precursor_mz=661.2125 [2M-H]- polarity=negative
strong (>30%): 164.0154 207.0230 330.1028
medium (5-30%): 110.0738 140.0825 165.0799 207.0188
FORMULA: C15H17N5O2S
FRAGMENTS: 330.1028 C15H16N5O2S-; 110.0738 C5H8N3-
SMILES: Cc1nc(-c2cc(C(=O)NCc3nnc(C(C)C)[nH]3)co2)cs1
INSTRUMENT: Bruker timsTOF Pro 2
COLLISION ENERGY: 60 eV
CCS: 259.7
